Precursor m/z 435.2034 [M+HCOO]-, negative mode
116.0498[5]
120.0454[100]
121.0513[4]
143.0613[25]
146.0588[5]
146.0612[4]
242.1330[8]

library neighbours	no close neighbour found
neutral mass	390.2056
formula	C23H26N4O2
groups	amide; tertiary amine; nitrile; benzene ring; piperazine
smiles	CC(CC(=O)N1CCN(Cc2ccc(C#N)cc2)CC1)NC(=O)c1ccccc1
name	N-(4-{4-[(4-cyanophenyl)methyl]piperazin-1-yl}-4-oxobutan-2-yl)benzamide
instrument	Bruker timsTOF Pro 2
collision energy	40 eV
ccs	204.6
